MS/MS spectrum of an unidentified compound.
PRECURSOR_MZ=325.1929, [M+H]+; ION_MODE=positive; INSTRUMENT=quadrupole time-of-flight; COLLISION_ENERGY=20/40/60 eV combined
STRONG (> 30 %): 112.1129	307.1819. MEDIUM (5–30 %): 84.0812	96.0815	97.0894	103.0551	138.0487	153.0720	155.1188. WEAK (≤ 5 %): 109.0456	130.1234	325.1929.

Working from [M+H]+: M = 325.1929 - 1.0073 = 324.1856 Da.
Formula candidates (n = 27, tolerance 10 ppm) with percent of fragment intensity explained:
C17H25FN2O3 +2.2 ppm, 100%
C20H24N2O2 +5.7 ppm, 94%
C10H22F2N8O2 +6.9 ppm, 84%
m/z 138.0487 fits C8H7FO+ from C17H25FN2O3 but has no sub-formula in C20H24N2O2.
Best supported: C17H25FN2O3, mass error +2.2 ppm, RDBE 6.
The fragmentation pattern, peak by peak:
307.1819 C17H24FN2O2+, loss of water (H2O)
155.1188 C8H15N2O+, loss of C9H11FO2
153.0720 C9H10FO+, loss of C8H16N2O2
138.0487 C8H7FO+, loss of C9H19N2O2
112.1129 C7H14N+, loss of C10H12FNO3
Compound: COc1cc(C(C)NC(=O)N2CCCC2C(C)(C)O)ccc1F; Formula: C17H25FN2O3
